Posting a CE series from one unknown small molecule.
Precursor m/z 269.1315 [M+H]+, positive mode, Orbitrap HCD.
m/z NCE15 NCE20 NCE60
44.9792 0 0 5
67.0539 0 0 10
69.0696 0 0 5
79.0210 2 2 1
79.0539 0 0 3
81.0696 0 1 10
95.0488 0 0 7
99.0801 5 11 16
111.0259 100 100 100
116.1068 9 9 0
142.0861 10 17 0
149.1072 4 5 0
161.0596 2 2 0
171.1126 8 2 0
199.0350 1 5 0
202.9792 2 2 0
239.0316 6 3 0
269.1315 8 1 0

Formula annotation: C13H20N2O2S. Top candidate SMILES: Cc1ccsc1CNC(=O)NCC1CCOCC1.
